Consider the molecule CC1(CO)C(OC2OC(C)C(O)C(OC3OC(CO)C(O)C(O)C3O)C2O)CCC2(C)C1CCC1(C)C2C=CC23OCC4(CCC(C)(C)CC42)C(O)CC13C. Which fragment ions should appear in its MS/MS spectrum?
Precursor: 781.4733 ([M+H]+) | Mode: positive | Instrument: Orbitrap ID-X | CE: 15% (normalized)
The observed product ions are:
strong (>30%): 455.354 [C30H47O3+]
medium (5-30%): 75.044 [C3H7O2+] 85.028 [C4H5O2+] 145.050 [C6H9O4+] 325.115 [C12H21O10+] 437.344 [C30H45O2+]
